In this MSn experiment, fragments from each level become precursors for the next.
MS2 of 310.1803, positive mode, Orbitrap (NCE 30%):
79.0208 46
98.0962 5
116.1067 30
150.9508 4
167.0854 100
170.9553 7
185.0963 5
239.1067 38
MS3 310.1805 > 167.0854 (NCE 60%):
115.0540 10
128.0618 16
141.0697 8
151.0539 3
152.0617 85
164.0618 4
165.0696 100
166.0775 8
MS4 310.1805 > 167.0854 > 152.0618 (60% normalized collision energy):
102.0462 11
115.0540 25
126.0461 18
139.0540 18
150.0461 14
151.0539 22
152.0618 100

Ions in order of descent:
C20H24NO2+ -(C7H13NO2)-> C13H11+ -(CH3)-> C12H8+
Question: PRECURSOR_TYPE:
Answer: [M+H-H2O]+
Question: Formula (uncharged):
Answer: C20H25NO3
Question: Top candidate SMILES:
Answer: CCN(CC)CCOC(=O)C(O)(c1ccccc1)c1ccccc1
Question: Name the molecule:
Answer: Benactyzine
